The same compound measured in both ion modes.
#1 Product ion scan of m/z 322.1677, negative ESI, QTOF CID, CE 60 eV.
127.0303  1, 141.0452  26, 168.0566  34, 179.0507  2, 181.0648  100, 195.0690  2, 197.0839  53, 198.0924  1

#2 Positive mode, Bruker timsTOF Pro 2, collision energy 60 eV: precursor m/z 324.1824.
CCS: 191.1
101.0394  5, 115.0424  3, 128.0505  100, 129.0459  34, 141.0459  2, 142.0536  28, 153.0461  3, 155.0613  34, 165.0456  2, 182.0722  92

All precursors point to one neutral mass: 323.1750 from 322.1677 as [M-H]-; 323.1751 from 324.1824 as [M+H]+.
- Deduce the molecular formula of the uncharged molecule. C18H21N5O
- Which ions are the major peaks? from the [M-H]- precursor, 197.0839 C11H9N4-, 168.0566 C10H6N3-, 141.0452 C9H5N2-
- 2D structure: c1(-c2c[nH]c(CNC(=O)NC3CCCCC3)n2)cccc(C#N)c1
- Structure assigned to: 3-{[4-(3-cyanophenyl)-1H-imidazol-2-yl]methyl}-1-cyclohexylurea
